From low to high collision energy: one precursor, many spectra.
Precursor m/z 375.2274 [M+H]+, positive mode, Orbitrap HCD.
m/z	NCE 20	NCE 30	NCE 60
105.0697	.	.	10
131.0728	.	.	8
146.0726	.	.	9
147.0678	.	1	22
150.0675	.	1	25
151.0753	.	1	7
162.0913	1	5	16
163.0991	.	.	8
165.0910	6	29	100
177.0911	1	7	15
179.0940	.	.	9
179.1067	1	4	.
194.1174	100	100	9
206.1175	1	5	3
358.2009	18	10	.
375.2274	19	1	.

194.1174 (C11H16NO2+) rules the low-energy spectrum, and 165.0910 (C10H13O2+) rules the high-energy one.
formula	C21H30N2O4
smiles	c1(Cc2cc(OC)c(OC)cc2CCN)cc(OC)c(OC)cc1CCN
